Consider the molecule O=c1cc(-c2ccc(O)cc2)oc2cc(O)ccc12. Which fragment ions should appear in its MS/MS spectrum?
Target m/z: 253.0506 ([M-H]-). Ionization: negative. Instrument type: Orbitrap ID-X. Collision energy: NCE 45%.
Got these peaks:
89.0391 <2>
91.0184 <19> "C6H3O-"
117.0341 <100> "C8H5O-"
133.0291 <16> "C8H5O2-"
135.0083 <23>
153.0189 <10>
180.0575 <3>
197.0603 <2>
208.0523 <4> "C14H8O2-"
209.0603 <3> "C14H9O2-"
211.0396 <2>
224.0471 <5>
225.0551 <3> "C14H9O3-"
253.0497 <34> "C15H9O4-"
